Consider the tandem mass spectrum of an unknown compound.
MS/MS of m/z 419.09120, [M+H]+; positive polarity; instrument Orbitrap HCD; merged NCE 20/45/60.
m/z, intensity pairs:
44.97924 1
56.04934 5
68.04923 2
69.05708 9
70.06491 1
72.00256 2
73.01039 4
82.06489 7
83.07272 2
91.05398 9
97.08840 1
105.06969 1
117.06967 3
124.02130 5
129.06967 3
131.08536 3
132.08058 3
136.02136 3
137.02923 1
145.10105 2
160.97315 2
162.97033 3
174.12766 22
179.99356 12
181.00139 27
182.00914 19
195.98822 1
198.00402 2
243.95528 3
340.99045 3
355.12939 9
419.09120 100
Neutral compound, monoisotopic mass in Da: 418.0843
What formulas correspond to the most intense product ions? 182.00914 C8H8NS2+; 181.00139 C8H7NS2+; 179.99356 C8H6NS2+; 174.12766 C12H16N+; 91.05398 C7H7+
Which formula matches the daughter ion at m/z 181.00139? C8H7NS2+
Diagnostic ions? 91.05398 = benzyl/tropylium
Elemental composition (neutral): C20H22N2O2S3
Total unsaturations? 11
Predicted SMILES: Cc1csc(-c2csc(S(=O)(=O)N3CCC(Cc4ccccc4)CC3)c2)n1
Identified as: 4-BENZYL-1-{[4-(4-METHYL-1,3-THIAZOL-2-YL)THIOPHEN-2-YL]SULFONYL}PIPERIDINE
